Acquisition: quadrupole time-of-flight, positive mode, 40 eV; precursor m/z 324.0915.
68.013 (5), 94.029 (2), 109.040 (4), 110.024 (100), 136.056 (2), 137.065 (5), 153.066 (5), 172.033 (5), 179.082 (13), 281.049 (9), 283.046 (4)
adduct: [M+H]+
formula: C15H15ClFN3O2
fragments: 281.049 C13H11ClFN2O2+, 179.082 C9H11N2O2+, 172.033 C8H8ClFN+, 153.066 C7H9N2O2+, 137.065 C8H8FN+, 110.024 C5H4NO2+, 109.040 C5H5N2O+, 68.013 C3H2NO+
smiles: Cc1ocnc1C(=O)N1CCN(c2ccc(F)cc2Cl)CC1
